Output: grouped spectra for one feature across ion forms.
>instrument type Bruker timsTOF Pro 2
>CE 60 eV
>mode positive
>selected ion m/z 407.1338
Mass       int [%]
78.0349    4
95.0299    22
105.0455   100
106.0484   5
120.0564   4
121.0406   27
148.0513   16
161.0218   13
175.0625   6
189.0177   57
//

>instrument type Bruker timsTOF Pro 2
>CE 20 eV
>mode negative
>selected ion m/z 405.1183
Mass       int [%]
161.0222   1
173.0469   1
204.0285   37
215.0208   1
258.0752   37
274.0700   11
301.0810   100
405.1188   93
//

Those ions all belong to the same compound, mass 406.1265 from 407.1338 as [M+H]+, 406.1256 from 405.1183 as [M-H]-.
1. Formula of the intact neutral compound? C19H17F3N4O3
2. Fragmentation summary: from the [M+H]+ precursor, 189.0177 C8H4F3O2+; 161.0218 C7H4F3O+
3. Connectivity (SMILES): CC(C)C(NC(=O)c1ccc(OC(F)(F)F)cc1)c1nc(-c2ccncc2)no1
